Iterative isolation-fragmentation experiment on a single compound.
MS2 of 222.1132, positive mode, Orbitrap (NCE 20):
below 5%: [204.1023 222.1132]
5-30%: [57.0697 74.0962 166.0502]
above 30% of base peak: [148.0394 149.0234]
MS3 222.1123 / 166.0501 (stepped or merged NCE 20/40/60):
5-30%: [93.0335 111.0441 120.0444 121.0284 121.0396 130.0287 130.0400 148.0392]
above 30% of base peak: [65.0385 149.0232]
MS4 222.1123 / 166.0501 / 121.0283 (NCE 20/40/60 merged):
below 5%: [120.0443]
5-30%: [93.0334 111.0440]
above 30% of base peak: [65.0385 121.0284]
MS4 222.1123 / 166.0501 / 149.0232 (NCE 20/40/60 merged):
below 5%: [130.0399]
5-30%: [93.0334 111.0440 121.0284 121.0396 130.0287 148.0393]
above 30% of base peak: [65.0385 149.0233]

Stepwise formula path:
C12H16NO3+, minus C4H8 gives C8H8NO3+, minus CH3NO gives C7H5O2+
C12H16NO3+, minus C4H8 gives C8H8NO3+, minus H3N gives C8H5O3+
Adduct: [M+H]+
Formula: C12H15NO3
Smiles: CC(C)(C)NC(=O)c1ccccc1C(=O)O
